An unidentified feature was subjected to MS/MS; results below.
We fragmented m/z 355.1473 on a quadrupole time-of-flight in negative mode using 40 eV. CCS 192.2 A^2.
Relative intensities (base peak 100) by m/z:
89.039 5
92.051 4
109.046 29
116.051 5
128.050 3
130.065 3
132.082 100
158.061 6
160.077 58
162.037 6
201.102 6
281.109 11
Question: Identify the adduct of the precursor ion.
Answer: [M-H]-
Question: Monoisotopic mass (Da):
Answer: 356.1536
Question: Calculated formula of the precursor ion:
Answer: C20H20FN2O3-
Question: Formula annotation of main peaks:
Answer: 162.037 C9H5FNO-; 160.077 C10H10NO-; 158.061 C10H8NO-; 132.082 C9H10N-; 109.046 C7H6F-
Question: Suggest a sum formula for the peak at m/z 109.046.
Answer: C7H6F-
Question: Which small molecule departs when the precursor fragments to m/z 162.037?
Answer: C11H15NO2
Question: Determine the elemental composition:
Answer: C20H21FN2O3
Question: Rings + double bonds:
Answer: 11
Question: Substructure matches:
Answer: carboxylic acid, lactam, tertiary amine, benzene ring, aryl fluoride
Question: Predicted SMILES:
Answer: CCN(Cc1ccc(C(=O)O)cc1F)C1CCN(c2ccccc2)C1=O
